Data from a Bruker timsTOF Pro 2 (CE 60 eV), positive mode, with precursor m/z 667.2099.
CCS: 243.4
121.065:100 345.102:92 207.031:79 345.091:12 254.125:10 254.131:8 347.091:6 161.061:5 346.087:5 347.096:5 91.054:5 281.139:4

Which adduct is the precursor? [2M+Na]+. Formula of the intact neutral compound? C14H18N4O3S. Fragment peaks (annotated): 207.031 C6H8N4NaOS+; 121.065 C8H9O+; 91.054 C7H7+. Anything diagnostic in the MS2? 91.054 = benzyl/tropylium. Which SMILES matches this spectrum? O=S(=O)(Cc1cccc(OC)c1)NC1CCCn2ncnc21.
